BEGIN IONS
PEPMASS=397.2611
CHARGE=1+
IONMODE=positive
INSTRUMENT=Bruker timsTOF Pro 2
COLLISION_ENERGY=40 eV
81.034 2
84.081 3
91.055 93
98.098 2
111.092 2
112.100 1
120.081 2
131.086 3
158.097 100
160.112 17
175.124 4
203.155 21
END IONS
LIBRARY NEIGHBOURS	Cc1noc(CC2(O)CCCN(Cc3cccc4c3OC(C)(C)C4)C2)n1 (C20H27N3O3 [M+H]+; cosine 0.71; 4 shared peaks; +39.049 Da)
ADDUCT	[M+H]+
FORMULA	C23H32N4O2
FRAGMENTS	203.155 C13H19N2+, 158.097 C11H12N+, 91.055 C7H7+
DIAGNOSTIC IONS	91.055 = benzyl/tropylium
SMILES	C1CN(Cc2ccco2)CCN1C(=O)CN(C)C1CCN(Cc2ccccc2)C1
